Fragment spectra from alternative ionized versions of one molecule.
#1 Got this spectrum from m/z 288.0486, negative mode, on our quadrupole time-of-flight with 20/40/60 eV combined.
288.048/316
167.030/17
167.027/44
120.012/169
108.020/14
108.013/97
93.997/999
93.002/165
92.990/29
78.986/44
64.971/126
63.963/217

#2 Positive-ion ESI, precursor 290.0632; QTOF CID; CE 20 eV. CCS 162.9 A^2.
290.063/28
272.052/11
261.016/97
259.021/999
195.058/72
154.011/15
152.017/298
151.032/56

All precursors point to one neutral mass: 289.0559 from 288.0486 as [M-H]-, 289.0559 from 290.0632 as [M+H]+.
1. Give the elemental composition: C10H15N3O3S2
2. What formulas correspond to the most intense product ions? from the [M-H]- precursor, 120.012 C3H6NO2S-; 93.997 CH4NO2S-; 93.002 C2H5O2S-; 64.971 HO2S-; 63.963 O2S-
3. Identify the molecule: 2-cyclopropyl-N-[2-(methylsulfamoyl)ethyl]-1,3-thiazole-4-carboxamide
4. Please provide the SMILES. CNS(=O)(=O)CCNC(=O)c1csc(C2CC2)n1
